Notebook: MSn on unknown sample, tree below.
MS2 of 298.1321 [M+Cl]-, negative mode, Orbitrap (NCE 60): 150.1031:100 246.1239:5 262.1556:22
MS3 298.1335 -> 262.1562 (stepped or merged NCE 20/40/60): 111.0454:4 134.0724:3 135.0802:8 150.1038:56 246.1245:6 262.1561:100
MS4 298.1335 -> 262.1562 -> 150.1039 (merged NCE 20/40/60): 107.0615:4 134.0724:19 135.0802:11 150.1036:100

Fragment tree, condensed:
C14H21ClN3O2- -(ClH)-> C14H20N3O2- -(C6H8O2)-> C8H12N3-
Chemical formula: C14H21N3O2. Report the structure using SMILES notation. CC(C)(C)c1ncc(NC(=O)C2CCOCC2)cn1.
